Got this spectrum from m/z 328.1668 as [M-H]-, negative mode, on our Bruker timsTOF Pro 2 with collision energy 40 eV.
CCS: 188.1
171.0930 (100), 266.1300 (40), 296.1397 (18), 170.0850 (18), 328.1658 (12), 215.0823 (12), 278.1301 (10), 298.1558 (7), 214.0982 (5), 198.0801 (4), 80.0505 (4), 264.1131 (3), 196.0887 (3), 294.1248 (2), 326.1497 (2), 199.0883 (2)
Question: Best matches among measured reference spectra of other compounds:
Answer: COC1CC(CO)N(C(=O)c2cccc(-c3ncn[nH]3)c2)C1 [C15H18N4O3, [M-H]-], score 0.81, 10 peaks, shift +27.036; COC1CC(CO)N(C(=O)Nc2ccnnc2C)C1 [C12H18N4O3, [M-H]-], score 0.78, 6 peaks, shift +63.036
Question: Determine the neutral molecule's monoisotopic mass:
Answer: 329.1739
Question: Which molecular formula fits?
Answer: C18H23N3O3
Question: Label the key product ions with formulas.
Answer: 296.1397 C17H18N3O2-; 278.1301 C17H16N3O-; 266.1300 C16H16N3O-; 171.0930 C11H11N2-; 170.0850 C11H10N2-
Question: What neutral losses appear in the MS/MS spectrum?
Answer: CH4O (methanol) to 296.1397
Question: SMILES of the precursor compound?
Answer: COC1CC(CO)N(C(=O)c2nc(-c3cccc(C)c3)[nH]c2C)C1
